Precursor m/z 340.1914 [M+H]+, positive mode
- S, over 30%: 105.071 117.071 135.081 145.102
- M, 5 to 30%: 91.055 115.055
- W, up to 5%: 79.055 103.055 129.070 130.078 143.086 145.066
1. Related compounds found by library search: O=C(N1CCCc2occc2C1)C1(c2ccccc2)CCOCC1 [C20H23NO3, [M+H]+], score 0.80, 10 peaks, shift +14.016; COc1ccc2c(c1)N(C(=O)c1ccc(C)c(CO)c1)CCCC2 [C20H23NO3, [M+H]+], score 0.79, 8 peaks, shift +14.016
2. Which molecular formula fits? C21H25NO3
3. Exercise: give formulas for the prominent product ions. 135.081 C9H11O+; 117.071 C9H9+; 105.071 C8H9+
4. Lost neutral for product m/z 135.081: C12H15NO2
5. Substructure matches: amide, alcohol, benzene ring
6. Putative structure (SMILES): O=C(NCc1ccc(CCO)cc1)C1CCCOC1c1ccccc1
7. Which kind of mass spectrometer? Bruker timsTOF Pro 2
8. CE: 40 eV
9. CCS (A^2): 188.7
